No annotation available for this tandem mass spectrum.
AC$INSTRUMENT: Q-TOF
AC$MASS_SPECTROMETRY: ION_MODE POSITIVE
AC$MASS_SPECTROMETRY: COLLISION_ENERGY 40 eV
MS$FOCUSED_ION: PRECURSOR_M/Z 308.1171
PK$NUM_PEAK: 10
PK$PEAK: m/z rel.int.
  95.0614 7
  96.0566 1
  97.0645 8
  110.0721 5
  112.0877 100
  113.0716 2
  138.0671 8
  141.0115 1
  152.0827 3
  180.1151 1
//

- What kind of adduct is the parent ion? [M+H]+
- Monoisotopic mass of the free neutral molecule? 307.1088
- Which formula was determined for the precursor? C15H19ClN3O2+
- What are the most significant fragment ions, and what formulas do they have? 138.0671 C6H8N3O+, 112.0877 C5H10N3+, 110.0721 C5H8N3+, 95.0614 C5H7N2+
- How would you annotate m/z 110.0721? C5H8N3+
- Mass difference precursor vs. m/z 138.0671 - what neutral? C9H11ClO
- Anyone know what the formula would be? C15H18ClN3O2
- What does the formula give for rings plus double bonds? 8
- Substructure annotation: amide, benzene ring, pyrazole, aryl chloride
- Putative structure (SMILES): Cc1cc(NC(=O)CCCOc2ccccc2Cl)n(C)n1
